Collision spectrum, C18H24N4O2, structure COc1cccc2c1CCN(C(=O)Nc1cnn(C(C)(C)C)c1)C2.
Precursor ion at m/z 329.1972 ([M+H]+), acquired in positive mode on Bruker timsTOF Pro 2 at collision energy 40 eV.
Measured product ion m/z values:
strong (>30%): 110.0356 135.0811 164.1076 190.0871
medium (5-30%): 105.0705 132.0814 147.0799 172.0765 175.0635 273.1353
weak (<5%): 82.0409 91.0549 117.0708 144.0815 149.0843 162.0920
Ion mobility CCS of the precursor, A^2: 191.6
